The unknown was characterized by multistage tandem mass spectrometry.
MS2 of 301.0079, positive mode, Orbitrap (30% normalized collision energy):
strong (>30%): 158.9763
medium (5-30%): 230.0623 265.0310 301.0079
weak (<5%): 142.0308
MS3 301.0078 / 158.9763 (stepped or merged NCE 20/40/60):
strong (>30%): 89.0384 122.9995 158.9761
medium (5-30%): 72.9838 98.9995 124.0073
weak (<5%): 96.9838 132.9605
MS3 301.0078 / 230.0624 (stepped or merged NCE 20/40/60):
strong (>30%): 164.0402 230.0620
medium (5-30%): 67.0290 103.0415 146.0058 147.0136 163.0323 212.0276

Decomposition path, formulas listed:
C11H11Cl2N4S+, minus C4H6N4S gives C7H5Cl2+
C11H11Cl2N4S+, minus Cl2H gives C11H10N4S+
Which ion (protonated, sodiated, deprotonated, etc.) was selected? [M+H]+
State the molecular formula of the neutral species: C11H10Cl2N4S
Assigned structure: c1(Cl)ccc(CSc2nc(N)cc(N)n2)cc1Cl
